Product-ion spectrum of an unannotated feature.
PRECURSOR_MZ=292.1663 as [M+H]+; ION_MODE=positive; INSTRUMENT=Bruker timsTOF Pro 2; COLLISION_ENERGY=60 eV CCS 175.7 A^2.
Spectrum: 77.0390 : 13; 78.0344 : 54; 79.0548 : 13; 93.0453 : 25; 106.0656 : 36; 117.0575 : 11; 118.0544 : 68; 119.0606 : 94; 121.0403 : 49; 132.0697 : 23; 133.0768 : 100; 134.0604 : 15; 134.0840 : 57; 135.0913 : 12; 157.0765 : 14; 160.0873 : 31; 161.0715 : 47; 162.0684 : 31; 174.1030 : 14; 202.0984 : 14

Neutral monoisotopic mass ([M+H]+): 292.1663 - 1.0073 = 291.1590 Da
Accurate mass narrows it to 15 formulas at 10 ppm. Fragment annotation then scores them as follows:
C15H21N3O3 +2.5 ppm, 91%
C13H18FN7 -6.0 ppm, 79%
C8H18FN9O2 +7.8 ppm, 64%
C15H21N3O3 explains m/z 121.0403 as C6H5N2O+, a fragment for which C13H18FN7 has no subformula.
Result: C15H21N3O3 explains the most MS/MS signal at +2.5 ppm, RDBE 7.
MS2 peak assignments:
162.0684 C8H8N3O+, loss of C7H14O2
161.0715 C9H9N2O+, loss of C6H13NO2
160.0873 C9H10N3+, loss of C6H12O3
134.0840 C8H10N2+, loss of C7H12NO3
133.0768 C8H9N2+, loss of C7H13NO3
121.0403 C6H5N2O+, loss of C9H17NO2
119.0606 C7H7N2+, loss of C8H15NO3
118.0544 C7H6N2+, loss of C8H16NO3
78.0344 C5H4N+, loss of C10H18N2O3
Substructure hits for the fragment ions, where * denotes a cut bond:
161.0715 *C(=O)c1ccc(NC2CC2)nc1
134.0840 *c1ccc(NC2CC2)nc1
133.0768 *c1ccc(NC2CC2)nc1
78.0344 *c1ccc(*)nc1
ID: CCC(C)(NC(=O)c1ccc(NC2CC2)nc1)C(=O)OC  FORMULA: C15H21N3O3
